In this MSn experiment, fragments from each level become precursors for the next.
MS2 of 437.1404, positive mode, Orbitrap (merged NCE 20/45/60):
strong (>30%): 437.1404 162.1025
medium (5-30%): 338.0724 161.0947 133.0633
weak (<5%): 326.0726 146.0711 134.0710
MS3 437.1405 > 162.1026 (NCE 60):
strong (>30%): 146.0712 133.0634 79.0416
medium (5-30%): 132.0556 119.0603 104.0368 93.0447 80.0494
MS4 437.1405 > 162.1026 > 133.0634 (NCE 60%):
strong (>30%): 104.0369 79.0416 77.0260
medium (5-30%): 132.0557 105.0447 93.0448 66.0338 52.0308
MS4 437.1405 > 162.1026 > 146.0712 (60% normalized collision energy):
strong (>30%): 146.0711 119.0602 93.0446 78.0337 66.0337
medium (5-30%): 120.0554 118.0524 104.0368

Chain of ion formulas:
C20H26ClN4O3S+ -(C11H14ClNO3S)-> C9H12N3+ -(C2H5)-> C7H7N3+
C20H26ClN4O3S+ -(C11H14ClNO3S)-> C9H12N3+ -(CH4)-> C8H8N3+
{"adduct": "[M+H]+", "formula": "C20H25ClN4O3S", "smiles": "CCn1c(CNC(=O)C2CCC2)nc2c1CN(S(=O)(=O)c1ccc(Cl)cc1)CC2"}
